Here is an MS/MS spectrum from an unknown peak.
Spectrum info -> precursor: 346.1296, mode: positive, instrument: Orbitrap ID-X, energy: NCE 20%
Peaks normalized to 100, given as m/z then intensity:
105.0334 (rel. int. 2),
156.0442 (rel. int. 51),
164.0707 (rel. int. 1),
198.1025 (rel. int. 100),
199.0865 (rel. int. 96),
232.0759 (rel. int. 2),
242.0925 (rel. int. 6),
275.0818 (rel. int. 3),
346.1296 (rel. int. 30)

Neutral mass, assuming [M+H]+: 346.1296 - 1.0073 = 345.1223 Da.
Accurate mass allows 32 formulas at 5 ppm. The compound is C19H15N5O2 (-0.7 ppm, 15 rings plus double bonds).
Formulas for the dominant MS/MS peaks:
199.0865 C12H11N2O+, loss of C7H5N3O
156.0442 C10H6NO+, loss of C9H10N4O
Answer: C19H15N5O2, O=C(NCCn1nnc2ccccc2c1=O)c1ccc2ncccc2c1
